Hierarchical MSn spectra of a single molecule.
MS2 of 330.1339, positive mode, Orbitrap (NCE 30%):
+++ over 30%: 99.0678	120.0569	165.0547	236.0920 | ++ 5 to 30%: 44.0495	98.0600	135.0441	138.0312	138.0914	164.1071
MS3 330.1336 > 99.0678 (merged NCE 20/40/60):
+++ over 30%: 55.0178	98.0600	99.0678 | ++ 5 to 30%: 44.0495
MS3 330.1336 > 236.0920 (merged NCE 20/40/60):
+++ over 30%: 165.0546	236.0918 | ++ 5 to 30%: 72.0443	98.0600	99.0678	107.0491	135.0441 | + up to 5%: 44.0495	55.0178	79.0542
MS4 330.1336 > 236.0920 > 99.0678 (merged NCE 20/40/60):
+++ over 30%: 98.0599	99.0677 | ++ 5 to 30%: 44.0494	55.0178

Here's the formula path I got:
C18H20NO5+ -(C13H11O4)-> C5H9NO+
C18H20NO5+ -(C6H6O)-> C12H14NO4+ -(C7H5O3)-> C5H9NO+
Which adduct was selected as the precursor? [M+H]+
Provide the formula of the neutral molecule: C18H19NO5
Suggested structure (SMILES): CC(Oc1ccc2c(c1)OCO2)C(=O)NCCOc1ccccc1
